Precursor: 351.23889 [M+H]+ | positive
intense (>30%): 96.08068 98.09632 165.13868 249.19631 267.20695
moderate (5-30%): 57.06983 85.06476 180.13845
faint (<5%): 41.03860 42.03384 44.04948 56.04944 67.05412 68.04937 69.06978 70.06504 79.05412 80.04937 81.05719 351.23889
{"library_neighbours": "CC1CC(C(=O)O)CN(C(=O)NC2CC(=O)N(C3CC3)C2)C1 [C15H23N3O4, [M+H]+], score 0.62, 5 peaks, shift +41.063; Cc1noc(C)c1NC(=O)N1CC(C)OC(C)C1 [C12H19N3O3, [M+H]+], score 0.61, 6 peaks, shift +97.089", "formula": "C18H30N4O3", "diagnostic_ions": "57.06983 = butyl cation", "smiles": "Cc1noc(C2CC(O)CN2CC2CCN(C(=O)CC(C)C)CC2)n1", "instrument": "Orbitrap ID-X, MSn scans merged into one pseudo-MS2", "collision_energy": "stepped or merged NCE 15/20/30/40/60"}
